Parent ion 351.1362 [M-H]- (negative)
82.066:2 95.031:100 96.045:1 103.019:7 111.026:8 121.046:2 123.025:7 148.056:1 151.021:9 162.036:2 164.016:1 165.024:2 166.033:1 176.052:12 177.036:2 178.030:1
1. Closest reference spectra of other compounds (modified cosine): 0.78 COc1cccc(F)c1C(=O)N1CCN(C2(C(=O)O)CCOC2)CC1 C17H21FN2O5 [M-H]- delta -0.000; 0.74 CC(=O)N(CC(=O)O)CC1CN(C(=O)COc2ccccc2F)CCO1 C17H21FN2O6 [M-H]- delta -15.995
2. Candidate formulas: C17H21FN2O5 (+0.1 ppm), C11H19F3N8S (+8.3 ppm), C9H21F4N6O2P (+9.9 ppm); 73 CHNOPSFCl formulas within 10 ppm
3. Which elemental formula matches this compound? C17H21FN2O5
4. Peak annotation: 176.052 C10H7FNO-; 151.021 C8H4FO2-; 95.031 C6H4F-
5. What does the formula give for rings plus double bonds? 8
6. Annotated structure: COc1ccc(F)cc1C(=O)N1CCN(C2(C(=O)O)CCOC2)CC1
7. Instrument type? Bruker timsTOF Pro 2
8. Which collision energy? 60 eV
9. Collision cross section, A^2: 181.0
